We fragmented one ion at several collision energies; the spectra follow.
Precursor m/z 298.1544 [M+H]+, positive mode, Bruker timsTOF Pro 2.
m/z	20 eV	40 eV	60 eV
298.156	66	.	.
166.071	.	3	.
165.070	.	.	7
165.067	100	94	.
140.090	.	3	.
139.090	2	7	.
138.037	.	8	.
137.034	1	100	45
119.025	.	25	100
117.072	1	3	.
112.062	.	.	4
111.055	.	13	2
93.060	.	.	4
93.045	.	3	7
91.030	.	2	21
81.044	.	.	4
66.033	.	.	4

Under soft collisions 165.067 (C8H9N2O2+) leads; under hard collisions 119.025 (C6H3N2O+) leads.
Major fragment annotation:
165.067 C8H9N2O2+, 137.034 C6H5N2O2+, 119.025 C6H3N2O+, 111.055 C5H7N2O+, 91.030 C5H3N2+
Neutral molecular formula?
C17H19N3O2
Structure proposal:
CCn1cc(NC(=O)NC2Cc3ccccc3C2)ccc1=O
